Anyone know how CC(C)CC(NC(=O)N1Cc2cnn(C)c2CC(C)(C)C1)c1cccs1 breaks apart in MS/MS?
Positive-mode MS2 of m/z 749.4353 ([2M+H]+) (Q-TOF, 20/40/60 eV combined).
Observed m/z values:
S (over 30%): m/z 375.222
M (5 to 30%): m/z 97.011 / 109.077 / 153.075 / 180.150 / 206.130 / 223.156 / 291.218
Ion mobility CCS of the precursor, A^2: 280.2
